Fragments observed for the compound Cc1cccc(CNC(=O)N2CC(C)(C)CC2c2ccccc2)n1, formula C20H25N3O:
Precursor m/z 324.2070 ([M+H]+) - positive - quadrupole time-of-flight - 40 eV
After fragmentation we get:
106.0659 100
149.0716 84
117.0707 60
91.0553 30
159.1176 29
174.1286 8
202.1232 8
176.1443 7
79.0553 7
145.1016 5
131.0864 4
115.0551 4
160.0769 4
77.0400 3
105.0340 3
131.0500 2
CCS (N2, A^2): 180.4
